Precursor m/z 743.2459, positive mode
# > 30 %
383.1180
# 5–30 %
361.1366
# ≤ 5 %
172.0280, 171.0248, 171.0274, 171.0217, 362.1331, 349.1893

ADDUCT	[2M+Na]+
NEUTRAL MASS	360.1285
FORMULA	C19H18F2N2O3
SMILES	CN(C(=O)c1ccc(OC(F)F)cc1)C1CCN(c2ccccc2)C1=O
NAME	4-(difluoromethoxy)-N-methyl-N-(2-oxo-1-phenylpyrrolidin-3-yl)benzamide
INSTRUMENT	Bruker timsTOF Pro 2
COLLISION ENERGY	40 eV
CCS	263.4
